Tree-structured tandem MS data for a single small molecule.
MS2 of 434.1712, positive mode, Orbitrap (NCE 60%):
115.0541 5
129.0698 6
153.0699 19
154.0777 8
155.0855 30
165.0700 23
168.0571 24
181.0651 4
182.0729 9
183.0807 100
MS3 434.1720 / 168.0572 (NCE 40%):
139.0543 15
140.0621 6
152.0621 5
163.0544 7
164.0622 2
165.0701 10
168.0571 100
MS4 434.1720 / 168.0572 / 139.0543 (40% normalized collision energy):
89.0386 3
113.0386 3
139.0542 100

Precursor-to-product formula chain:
C24H24N3O5+, minus C12H16N3O4 gives C12H8O+, minus CHO gives C11H7+
{"adduct": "[M+H]+", "formula": "C24H23N3O5", "smiles": "O=C(Oc1ccc([N+](=O)[O-])cc1)N1CCN(Cc2cccc(Oc3ccccc3)c2)CC1"}
